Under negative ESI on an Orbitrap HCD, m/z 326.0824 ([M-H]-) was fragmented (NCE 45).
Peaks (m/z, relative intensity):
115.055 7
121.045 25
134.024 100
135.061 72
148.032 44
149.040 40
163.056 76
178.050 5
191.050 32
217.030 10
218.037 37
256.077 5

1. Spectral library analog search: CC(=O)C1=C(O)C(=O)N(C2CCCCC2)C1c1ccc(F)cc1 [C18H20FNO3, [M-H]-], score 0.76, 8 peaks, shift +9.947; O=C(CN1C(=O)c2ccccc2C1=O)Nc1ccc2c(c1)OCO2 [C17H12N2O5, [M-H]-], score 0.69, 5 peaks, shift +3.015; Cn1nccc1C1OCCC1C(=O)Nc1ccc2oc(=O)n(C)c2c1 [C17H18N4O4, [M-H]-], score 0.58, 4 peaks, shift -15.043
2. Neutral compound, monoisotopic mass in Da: 327.0907
3. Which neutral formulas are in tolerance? C12H15FN5O3P (+0.1 ppm), C18H14FNO4 (-3.1 ppm), C16H13F4NO2 (+4.4 ppm); 33 CHNOPSFCl formulas within 5 ppm
4. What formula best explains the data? C18H14FNO4
5. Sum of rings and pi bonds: 12
6. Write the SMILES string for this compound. CC(=O)C1=C(O)C(=O)N(c2ccc(O)cc2)C1c1cccc(F)c1
7. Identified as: 4-acetyl-5-(3-fluorophenyl)-3-hydroxy-1-(4-hydroxyphenyl)-1,5-dihydro-2H-pyrrol-2-one
